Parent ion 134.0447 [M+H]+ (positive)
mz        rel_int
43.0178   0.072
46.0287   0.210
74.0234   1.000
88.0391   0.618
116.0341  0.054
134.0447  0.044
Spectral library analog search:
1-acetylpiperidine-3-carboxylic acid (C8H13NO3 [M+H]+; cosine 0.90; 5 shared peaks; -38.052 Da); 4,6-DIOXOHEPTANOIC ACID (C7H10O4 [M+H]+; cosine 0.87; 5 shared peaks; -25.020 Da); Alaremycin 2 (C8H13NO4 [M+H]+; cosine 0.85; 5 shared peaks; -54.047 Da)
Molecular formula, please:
C4H7NO4
State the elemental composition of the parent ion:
C4H8NO4+
What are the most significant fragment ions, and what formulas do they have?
116.0341 C4H6NO3+, 88.0391 C3H6NO2+, 74.0234 C2H4NO2+, 46.0287 CH4NO+, 43.0178 C2H3O+
Which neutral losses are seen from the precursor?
H2O (water) to 116.0341; CH2O2 (formic acid (or H2O + CO)) to 88.0391; C2H4O2 (acetic acid) to 74.0234
Chemical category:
Amino acids, peptides, and analogues
What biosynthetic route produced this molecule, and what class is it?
Amino acids and Peptides > Small peptides > Aminoacids
Give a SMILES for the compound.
NC(CC(=O)O)C(=O)O
Known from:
Caenorhabditis elegans, Homo sapiens and 21 more
MS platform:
Orbitrap ID-X
Which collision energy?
NCE 20
